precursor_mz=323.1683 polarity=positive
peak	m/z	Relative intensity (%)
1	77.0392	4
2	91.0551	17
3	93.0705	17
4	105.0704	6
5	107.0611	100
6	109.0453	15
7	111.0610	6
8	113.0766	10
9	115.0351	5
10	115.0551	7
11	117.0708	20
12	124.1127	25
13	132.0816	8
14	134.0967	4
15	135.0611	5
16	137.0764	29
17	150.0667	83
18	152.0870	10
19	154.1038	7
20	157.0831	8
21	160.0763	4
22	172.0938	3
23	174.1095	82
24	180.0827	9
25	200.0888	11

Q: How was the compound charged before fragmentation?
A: [M+H]+
Q: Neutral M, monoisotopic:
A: 322.1605
Q: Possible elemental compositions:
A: C16H20F2N4O (+1.6 ppm), C19H19FN4 (+5.1 ppm), C12H27N4O2PS (+5.6 ppm), C15H22N4O4 (-9.6 ppm); 31 CHNOPSFCl formulas within 10 ppm
Q: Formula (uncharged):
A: C16H20F2N4O
Q: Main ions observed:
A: 200.0888 C10H12F2NO+, 174.1095 C9H14F2N+, 152.0870 C9H11FN+, 150.0667 C7H8N3O+, 137.0764 C9H10F+, 124.1127 C8H14N+, 113.0766 C7H10F+, 109.0453 C7H6F+
Q: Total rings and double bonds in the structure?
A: 8
Q: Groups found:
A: urea; piperidine; pyrrolidine
Q: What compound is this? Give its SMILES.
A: O=C(NCCc1cnccn1)N1C2CCC1CC1(C2)CC1(F)F
Q: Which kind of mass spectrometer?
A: Bruker timsTOF Pro 2
Q: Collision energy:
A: 40 eV
Q: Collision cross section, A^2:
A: 169.7
